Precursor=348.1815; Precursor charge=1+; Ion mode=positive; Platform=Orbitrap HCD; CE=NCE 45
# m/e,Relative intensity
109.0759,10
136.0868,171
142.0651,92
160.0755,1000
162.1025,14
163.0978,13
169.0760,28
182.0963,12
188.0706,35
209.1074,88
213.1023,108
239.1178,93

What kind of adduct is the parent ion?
[M+H]+
Suggest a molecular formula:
C20H21N5O
Which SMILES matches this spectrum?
Cc1ccc2nc(C(=O)N3CCN(c4ccnc(C)n4)CC3)ccc2c1
